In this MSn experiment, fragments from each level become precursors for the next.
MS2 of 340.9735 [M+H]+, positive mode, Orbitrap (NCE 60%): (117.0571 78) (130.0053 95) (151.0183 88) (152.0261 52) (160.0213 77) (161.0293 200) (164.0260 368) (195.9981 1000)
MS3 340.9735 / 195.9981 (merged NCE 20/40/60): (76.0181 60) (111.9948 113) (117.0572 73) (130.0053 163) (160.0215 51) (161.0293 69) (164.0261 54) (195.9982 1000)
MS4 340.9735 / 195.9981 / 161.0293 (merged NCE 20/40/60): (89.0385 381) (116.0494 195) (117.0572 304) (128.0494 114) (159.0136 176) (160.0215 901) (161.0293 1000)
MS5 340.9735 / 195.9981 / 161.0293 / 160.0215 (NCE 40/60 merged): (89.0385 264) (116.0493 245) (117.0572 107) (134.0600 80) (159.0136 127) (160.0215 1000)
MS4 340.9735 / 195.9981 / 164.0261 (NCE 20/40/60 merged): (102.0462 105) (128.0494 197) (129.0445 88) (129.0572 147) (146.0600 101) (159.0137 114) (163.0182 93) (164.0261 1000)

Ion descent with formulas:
C14H11Cl2N2S2+, minus C5H4ClNS gives C9H7ClNS+, minus Cl gives C9H7NS+, minus H gives C9H6NS+
C14H11Cl2N2S2+, minus C5H4ClNS gives C9H7ClNS+, minus S gives C9H7ClN+
FORMULA: C14H10Cl2N2S2
SMILES: Clc1ccc(SCC#CCSc2ccc(Cl)cn2)nc1
